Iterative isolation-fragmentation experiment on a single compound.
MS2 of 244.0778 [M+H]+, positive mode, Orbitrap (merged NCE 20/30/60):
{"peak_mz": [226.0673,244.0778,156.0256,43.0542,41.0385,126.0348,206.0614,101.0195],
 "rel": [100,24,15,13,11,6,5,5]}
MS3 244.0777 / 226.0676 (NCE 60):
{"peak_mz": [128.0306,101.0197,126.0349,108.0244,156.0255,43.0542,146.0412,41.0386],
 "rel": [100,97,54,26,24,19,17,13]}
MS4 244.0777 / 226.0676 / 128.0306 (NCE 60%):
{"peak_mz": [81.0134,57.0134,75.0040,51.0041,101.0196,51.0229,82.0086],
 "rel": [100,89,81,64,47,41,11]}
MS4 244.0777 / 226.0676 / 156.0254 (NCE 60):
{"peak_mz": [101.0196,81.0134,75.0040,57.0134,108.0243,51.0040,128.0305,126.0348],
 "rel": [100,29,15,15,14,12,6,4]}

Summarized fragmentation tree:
C11H12F2NO3+, minus H2O gives C11H10F2NO2+, minus C5H6O2 gives C6H4F2N+
C11H12F2NO3+, minus H2O gives C11H10F2NO2+, minus C4H6O gives C7H4F2NO+
1. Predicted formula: C11H11F2NO3
2. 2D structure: CC(C)C(=O)Nc1cc(C(=O)O)c(F)cc1F
